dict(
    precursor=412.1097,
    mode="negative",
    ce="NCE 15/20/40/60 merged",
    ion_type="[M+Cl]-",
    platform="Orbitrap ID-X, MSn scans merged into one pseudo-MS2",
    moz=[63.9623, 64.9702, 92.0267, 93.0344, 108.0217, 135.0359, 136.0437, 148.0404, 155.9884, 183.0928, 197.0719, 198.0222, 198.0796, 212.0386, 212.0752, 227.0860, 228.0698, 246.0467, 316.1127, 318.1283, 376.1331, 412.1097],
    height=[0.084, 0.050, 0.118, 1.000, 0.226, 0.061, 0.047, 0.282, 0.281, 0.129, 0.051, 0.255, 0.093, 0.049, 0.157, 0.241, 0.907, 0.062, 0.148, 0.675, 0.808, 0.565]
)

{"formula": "C18H23N3O4S", "groups": "amide; sulfonamide; benzene ring; pyridine", "smiles": "CCC(C)NS(=O)(=O)c1ccc(OCC(=O)NCc2ccncc2)cc1"}
